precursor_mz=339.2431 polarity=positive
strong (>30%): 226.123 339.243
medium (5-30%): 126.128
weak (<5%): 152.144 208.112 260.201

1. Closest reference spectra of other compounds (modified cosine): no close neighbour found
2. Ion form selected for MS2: [M+H]+
3. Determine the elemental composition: C22H30N2O
4. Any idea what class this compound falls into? Benzene and substituted derivatives / Phenylbutylamines
5. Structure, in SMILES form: c1ccnc(C(O)(CCCN2C(C)CCCC2C)c2ccccc2)c1
6. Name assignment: Pirmenol
7. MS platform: Orbitrap ID-X
8. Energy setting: NCE 20
